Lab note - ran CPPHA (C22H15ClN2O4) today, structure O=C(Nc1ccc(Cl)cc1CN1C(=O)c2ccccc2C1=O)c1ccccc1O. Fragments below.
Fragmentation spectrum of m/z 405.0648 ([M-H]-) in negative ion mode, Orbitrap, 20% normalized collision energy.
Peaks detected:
strong (>30%): 146.0246 [C8H4NO2-] 405.0630 [C22H14ClN2O4-]
medium (5-30%): 137.0242 258.0318 [C14H9ClNO2-]
